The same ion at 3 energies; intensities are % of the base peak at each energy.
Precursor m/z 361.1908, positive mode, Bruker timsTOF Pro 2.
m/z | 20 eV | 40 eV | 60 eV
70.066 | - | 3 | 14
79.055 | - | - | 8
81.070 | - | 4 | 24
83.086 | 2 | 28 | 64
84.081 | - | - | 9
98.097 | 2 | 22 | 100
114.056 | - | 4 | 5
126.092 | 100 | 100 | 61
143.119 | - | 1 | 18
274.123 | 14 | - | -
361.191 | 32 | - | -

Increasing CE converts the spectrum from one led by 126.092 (C7H12NO+) to one led by 98.097 (C6H12N+).
adduct: [M+H]+
fragments: 274.123 C11H20N3O3S+, 143.119 C7H15N2O+, 126.092 C7H12NO+, 98.097 C6H12N+, 83.086 C6H11+, 81.070 C6H9+, 70.066 C4H8N+
formula: C15H28N4O4S
smiles: O=C(N1CCCCCC1)N1CCN(S(=O)(=O)N2CCOCC2)CC1
